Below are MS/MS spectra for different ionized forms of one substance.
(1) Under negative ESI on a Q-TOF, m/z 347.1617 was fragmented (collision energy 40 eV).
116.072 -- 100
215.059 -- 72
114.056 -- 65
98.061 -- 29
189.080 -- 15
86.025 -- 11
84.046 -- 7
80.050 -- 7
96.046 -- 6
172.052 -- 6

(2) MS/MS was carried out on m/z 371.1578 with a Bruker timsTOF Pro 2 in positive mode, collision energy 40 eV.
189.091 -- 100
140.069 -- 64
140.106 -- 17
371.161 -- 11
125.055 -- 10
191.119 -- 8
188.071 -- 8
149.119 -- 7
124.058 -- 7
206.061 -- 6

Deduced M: 348.1690 from 347.1617 as [M-H]-, 348.1686 from 371.1578 as [M+Na]+.
Question: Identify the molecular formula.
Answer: C18H24N2O5
Question: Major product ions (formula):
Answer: from the [M+Na]+ precursor, 189.091 C12H13O2+; 188.071 C11H10NO2+; 140.069 C5H11NNaO2+
Question: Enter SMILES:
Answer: c12cc(OC)ccc1oc(C(C)NC(=O)N1CC(O)CC1CO)c2C
Question: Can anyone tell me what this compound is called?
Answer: (2S,4S)-4-hydroxy-2-(hydroxymethyl)-N-[1-(5-methoxy-3-methyl-1-benzofuran-2-yl)ethyl]pyrrolidine-1-carboxamide
